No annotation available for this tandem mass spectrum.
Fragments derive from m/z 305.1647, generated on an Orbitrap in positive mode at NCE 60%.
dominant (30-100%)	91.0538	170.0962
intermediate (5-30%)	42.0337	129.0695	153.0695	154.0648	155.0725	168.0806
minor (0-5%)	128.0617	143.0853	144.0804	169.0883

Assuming [M+H]+, subtracting the adduct gives 305.1647 - 1.0073 = 304.1574 Da for the neutral.
11 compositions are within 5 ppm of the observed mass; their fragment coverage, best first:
C20H20N2O -0.5 ppm, 100%
C17H21FN2O2 -4.2 ppm, 100%
C13H17FN8 +4.6 ppm, 100%
C10H18F2N8O +0.9 ppm, 90%
Tie-break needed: C20H20N2O = C13H17FN8 on fragment coverage. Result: C20H20N2O (-0.5 ppm, RDBE 12).
Fragment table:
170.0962 C12H12N+, loss of C8H9NO
155.0725 C11H9N+, loss of C9H12NO
153.0695 C12H9+, loss of C8H12N2O
129.0695 C10H9+, loss of C10H12N2O
91.0538 C7H7+, loss of C13H14N2O; benzyl/tropylium
The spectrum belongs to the C20H20N2O compound Cc1[nH]c2ccccc2c1C1CCC(=O)N1Cc1ccccc1.
